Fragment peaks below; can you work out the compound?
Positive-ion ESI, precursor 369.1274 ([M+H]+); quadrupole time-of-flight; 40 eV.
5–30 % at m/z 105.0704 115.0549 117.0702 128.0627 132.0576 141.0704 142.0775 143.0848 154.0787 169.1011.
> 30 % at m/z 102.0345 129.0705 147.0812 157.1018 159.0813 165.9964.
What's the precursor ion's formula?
C20H21N2O3S+
Top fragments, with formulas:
165.9964 C7H4NO2S+, 157.1018 C12H13+, 147.0812 C10H11O+, 129.0705 C10H9+, 102.0345 C7H4N+
Empirical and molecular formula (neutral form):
C20H20N2O3S
What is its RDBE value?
12
Candidate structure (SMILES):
N#Cc1cccc(S(=O)(=O)N2CCC3(CC2)OCCc2ccccc23)c1
